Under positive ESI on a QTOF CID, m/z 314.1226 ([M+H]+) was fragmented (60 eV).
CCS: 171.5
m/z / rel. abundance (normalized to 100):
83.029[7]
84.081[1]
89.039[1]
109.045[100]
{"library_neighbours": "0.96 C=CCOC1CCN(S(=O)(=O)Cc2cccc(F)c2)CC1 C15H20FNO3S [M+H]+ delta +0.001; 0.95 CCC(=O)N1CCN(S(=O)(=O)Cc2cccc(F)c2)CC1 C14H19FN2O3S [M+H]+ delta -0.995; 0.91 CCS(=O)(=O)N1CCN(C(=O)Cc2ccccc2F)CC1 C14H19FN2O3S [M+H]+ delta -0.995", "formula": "C15H20FNO3S", "fragments": "109.045 C7H6F+", "diagnostic_ions": "109.045 = fluorobenzyl", "smiles": "N(C(=O)C(CC)c1ccc(F)cc1)C1CCS(=O)(=O)CC1", "name": "N-(1,1-dioxo-1lambda6-thian-4-yl)-2-(4-fluorophenyl)butanamide"}
